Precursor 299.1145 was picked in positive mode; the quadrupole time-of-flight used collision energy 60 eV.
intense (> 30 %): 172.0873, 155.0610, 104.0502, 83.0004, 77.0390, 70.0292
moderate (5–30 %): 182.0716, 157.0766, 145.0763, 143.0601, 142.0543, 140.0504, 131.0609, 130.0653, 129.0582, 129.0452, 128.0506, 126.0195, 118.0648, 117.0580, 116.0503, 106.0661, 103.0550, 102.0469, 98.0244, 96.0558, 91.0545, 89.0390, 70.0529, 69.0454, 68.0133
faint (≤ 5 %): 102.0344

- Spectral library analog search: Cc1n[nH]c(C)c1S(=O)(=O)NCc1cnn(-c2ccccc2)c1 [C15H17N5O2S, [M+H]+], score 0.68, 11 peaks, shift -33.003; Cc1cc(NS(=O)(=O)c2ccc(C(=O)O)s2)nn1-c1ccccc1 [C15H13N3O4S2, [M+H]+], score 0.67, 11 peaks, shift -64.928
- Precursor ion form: [M+H]+
- What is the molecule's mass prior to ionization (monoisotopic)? 298.1066
- Assigned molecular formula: C15H14N4O3
- Compound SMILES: COc1cc(C(=O)Nc2cn(-c3ccccc3)nc2C)on1
